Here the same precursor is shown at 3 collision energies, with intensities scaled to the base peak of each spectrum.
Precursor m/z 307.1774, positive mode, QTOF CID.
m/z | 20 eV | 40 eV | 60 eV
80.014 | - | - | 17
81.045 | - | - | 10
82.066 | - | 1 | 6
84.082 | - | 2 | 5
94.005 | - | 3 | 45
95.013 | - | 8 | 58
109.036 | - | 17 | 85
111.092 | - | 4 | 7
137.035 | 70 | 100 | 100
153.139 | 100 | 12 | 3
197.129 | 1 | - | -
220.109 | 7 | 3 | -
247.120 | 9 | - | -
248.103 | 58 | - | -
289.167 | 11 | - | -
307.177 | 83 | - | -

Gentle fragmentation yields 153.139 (C9H17N2+) as the main ion, while stronger fragmentation makes 137.035 (C6H5N2O2+) the main ion.
Adduct	[M+H]+
Formula	C15H22N4O3
Smiles	n1c(C(=O)N2CCCC(C(=O)NCCC)C2)ccc(=O)n1C
